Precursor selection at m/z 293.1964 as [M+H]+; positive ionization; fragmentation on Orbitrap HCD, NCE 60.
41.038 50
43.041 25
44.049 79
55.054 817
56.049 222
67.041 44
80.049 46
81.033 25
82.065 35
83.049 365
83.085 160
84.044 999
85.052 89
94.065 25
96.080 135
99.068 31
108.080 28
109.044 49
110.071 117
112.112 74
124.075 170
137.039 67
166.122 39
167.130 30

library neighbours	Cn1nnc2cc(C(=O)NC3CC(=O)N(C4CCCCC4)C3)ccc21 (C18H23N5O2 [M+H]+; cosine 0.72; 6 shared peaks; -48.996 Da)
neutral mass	292.1899
candidate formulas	C10H25ClN8 (+0.2 ppm), C8H21FN10O (+2.5 ppm), C15H24N4O2 (-2.7 ppm); 5 CHNOPSFCl formulas within 5 ppm
formula	C15H24N4O2
rdbe	6
smiles	O=C1C(n2cc(CCCO)nn2)CCN1C1CCCCC1
